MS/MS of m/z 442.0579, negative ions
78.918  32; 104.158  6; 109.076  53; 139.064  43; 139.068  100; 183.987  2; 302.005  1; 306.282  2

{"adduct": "[M+HCOO]-", "formula": "C17H18BrF2N3O", "fragments": "139.068 C7H8FN2-, 109.076 C6H9N2-, 78.918 Br-", "groups": "amide, benzene ring, pyrazole, aryl bromide", "smiles": "Cc1nn(C(F)F)c(C)c1CC(=O)NC1CC1c1ccccc1Br", "instrument": "Bruker timsTOF Pro 2", "collision_energy": "60 eV", "ccs": "207.7"}
